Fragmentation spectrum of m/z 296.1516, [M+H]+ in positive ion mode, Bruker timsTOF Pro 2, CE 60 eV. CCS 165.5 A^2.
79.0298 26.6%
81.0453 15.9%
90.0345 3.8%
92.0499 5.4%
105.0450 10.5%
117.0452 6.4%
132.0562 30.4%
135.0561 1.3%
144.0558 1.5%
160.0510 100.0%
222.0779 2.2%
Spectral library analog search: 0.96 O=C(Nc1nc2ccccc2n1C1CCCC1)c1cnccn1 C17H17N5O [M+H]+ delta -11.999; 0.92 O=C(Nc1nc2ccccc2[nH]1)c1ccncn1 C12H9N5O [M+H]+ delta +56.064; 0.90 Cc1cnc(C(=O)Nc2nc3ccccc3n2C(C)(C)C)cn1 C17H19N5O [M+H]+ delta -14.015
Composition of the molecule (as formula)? C16H17N5O
Formula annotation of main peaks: 160.0510 C8H6N3O+; 132.0562 C7H6N3+; 117.0452 C7H5N2+; 81.0453 C4H5N2+; 79.0298 C4H3N2+
Identify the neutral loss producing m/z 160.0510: C8H12N2
Which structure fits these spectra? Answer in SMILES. CC(C)(C)n1c(NC(=O)c2cnccn2)nc2ccccc21
